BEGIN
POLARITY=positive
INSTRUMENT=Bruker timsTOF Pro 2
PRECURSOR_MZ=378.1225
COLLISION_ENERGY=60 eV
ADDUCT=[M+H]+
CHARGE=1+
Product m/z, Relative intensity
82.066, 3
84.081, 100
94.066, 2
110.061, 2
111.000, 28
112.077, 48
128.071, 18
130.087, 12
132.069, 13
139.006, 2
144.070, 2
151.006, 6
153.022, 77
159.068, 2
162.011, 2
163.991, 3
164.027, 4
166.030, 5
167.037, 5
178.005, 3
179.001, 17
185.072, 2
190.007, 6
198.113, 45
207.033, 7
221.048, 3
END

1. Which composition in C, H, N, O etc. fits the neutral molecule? C18H20ClN3O4
2. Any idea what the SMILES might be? c1(-c2noc(CCCC(=O)N3CCCC(C(=O)O)C3)n2)ccc(Cl)cc1
